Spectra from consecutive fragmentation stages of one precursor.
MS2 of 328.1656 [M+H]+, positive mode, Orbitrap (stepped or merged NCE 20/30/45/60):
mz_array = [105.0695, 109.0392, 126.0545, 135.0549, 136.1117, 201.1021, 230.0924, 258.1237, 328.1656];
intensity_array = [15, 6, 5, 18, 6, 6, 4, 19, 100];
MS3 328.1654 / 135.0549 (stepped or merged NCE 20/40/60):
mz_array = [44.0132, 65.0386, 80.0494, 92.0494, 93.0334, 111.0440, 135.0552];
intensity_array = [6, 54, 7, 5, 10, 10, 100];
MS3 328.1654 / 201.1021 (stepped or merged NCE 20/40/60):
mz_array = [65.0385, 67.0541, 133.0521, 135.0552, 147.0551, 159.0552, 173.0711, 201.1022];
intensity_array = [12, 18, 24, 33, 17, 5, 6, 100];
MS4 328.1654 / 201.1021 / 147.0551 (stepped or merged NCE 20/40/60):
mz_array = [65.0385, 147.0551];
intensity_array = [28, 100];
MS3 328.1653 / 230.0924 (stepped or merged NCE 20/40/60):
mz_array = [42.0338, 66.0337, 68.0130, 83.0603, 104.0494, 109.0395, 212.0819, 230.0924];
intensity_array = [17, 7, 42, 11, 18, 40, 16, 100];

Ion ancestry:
C18H22N3O3+, minus C11H15NO2 gives C7H7N2O+
C18H22N3O3+, minus C6H9NO2 gives C12H13N2O+, minus C4H6 gives C8H7N2O+
Question: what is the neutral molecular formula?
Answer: C18H21N3O3
Question: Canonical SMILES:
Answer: O=C1COC2(CC3CCC(C2)N3c2nc3ccccc3o2)CN1C
